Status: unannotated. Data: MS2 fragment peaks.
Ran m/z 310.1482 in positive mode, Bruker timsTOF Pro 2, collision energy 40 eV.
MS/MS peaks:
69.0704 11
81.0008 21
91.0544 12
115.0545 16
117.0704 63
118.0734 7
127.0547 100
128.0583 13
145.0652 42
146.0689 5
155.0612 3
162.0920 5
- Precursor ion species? [M+H]+
- Dominant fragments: 145.0652 C10H9O+; 127.0547 C10H7+; 117.0704 C9H9+
- Which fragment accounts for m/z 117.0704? C9H9+
- Mass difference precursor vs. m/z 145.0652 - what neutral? C6H15NO2S
- Which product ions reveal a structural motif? 91.0544 = benzyl/tropylium
- Candidate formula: C16H23NO3S
- Detected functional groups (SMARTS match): amide; benzene ring
- Can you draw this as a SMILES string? CC(C)(CCS(C)(=O)=O)NC(=O)C1CC1c1ccccc1
